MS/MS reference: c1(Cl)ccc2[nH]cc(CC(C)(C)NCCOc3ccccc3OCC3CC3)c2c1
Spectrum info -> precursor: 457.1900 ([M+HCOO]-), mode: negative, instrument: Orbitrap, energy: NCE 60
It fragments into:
108.021[100]
247.100[24]
163.019[17]
163.076[12]
204.058[8]
44.998[5]
195.009[5]
176.027[3]
109.029[2]
